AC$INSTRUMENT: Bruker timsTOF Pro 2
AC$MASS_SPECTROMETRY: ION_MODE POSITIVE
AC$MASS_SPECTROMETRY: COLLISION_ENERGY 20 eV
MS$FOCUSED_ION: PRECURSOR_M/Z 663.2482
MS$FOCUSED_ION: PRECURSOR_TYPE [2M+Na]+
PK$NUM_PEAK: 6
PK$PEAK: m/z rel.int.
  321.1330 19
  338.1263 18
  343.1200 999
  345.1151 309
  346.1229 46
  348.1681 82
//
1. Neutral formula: C17H21ClN2O2
2. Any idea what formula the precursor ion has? C34H42Cl2N4NaO4+
